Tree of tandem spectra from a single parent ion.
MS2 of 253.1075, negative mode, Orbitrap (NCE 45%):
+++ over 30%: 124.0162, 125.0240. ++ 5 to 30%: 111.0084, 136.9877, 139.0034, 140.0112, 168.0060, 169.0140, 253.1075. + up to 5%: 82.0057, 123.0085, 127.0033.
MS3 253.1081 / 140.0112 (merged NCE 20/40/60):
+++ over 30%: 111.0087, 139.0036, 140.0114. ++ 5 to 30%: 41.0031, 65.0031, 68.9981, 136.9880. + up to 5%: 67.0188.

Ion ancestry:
C13H17O5-, minus C7H13O gives C6H4O4-
Q: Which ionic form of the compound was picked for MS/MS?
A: [M-H]-
Q: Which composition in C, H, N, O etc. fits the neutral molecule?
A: C13H18O5
Q: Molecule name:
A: Hexyl gallate
Q: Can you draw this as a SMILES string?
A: CCCCCCOC(=O)c1cc(O)c(O)c(O)c1
